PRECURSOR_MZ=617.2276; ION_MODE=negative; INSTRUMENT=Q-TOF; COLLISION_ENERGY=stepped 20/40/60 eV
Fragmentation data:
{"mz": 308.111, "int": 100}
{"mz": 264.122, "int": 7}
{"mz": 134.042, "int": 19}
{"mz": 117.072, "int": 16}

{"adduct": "[2M-H]-", "neutral_mass": "309.1176", "formula": "C16H17F2NO3", "precursor_ion": "C32H33F4N2O6-", "fragments": "308.111 C16H16F2NO3-, 134.042 C5H6F2NO-", "rdbe": "8", "smiles": "O=C(O)C1CN(C(=O)C2(C(F)F)CC2)CC1c1ccccc1", "name": "rac-(3R,4S)-1-[1-(difluoromethyl)cyclopropanecarbonyl]-4-phenylpyrrolidine-3-carboxylic acid"}
